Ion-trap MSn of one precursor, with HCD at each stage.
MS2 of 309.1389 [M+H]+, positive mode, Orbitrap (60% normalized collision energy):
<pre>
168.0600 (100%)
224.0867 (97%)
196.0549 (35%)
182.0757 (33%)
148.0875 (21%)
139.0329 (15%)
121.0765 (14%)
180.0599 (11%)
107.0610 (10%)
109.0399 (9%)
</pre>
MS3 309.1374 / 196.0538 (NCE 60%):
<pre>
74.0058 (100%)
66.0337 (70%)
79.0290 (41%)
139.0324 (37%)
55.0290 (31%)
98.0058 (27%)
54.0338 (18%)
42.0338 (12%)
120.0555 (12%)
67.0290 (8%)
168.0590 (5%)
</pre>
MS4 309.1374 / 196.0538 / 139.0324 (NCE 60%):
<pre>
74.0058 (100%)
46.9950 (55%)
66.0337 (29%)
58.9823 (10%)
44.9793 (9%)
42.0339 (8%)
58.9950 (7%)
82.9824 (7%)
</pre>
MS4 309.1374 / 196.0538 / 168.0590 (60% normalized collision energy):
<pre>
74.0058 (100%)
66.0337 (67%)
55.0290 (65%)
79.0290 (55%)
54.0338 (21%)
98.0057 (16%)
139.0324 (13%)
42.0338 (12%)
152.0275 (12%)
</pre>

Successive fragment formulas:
C14H21N4O2S+, minus C6H11NO gives C8H10N3OS+, minus C2H3NO gives C6H7N2S+
C14H21N4O2S+, minus C6H11NO gives C8H10N3OS+, minus CO gives C7H10N3S+
Formula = C14H20N4O2S
Smiles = CSc1nc(C)cc(N2CCOC(C(=O)NC3CC3)C2)n1
